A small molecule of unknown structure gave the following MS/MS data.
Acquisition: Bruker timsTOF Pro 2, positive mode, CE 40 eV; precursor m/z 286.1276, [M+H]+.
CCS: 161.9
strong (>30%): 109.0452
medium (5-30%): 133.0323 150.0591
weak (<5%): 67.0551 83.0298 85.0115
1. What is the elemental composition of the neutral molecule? C14H20FNO2S
2. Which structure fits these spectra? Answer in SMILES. CC(Cc1ccccc1F)NCC1CCCS1(=O)=O
